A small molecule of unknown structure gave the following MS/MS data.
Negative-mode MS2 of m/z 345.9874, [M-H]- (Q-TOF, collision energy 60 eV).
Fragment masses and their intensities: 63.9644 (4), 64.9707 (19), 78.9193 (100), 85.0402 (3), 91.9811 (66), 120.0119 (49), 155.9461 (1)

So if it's [M-H]-, the molecule itself is 345.9874 + 1.0073 = 346.9947 Da.
Elemental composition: C11H14BrN3O3S, +2.2 ppm, RDBE 6.
Interpreting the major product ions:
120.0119 C3H6NO2S-, loss of C8H7BrN2O
91.9811 CH2NO2S-, loss of C10H11BrN2O
78.9193 Br-, loss of C11H13N3O3S; bromide
64.9707 HO2S-, loss of C11H12BrN3O
63.9644 O2S-, loss of C11H13BrN3O
Proposed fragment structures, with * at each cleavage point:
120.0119 *N1CCCS1(=O)=O
The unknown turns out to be 5-bromo-N-[2-(1,1-dioxo-1lambda6,2-thiazolidin-2-yl)ethyl]pyridine-3-carboxamide; its formula is C11H14BrN3O3S and its SMILES is O=C(NCCN1CCCS1(=O)=O)c1cncc(Br)c1.
